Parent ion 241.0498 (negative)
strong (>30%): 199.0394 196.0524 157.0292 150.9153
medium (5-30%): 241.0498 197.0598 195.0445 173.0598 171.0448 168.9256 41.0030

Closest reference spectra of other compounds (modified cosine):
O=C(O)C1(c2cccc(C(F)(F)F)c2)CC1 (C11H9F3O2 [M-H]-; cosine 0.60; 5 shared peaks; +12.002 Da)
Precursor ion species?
[M-H]-
Neutral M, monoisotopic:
242.0579
Possible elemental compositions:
C6H14N2O6S (-0.7 ppm), C8H11N4O3P (+0.8 ppm), C9H10F4O3 (+1.9 ppm), C8H19O2PS2 (+2.8 ppm), C14H10O4 (-3.4 ppm); 13 CHNOPSFCl formulas within 5 ppm
Formula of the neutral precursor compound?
C14H10O4
What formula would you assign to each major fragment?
197.0598 C13H9O2-; 196.0524 C13H8O2-; 195.0445 C13H7O2-
Chemical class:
Phenylpropanoids and polyketides / 2-arylbenzofuran flavonoids
To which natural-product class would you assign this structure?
Shikimates and Phenylpropanoids / Isoflavonoids / 2-arylbenzofurans
Predicted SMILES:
Oc1cc(O)cc(-c2cc3ccc(O)cc3o2)c1
What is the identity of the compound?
Moracin M
Natural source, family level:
Moraceae
Which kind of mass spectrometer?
Orbitrap ID-X
Energy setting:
NCE 45%
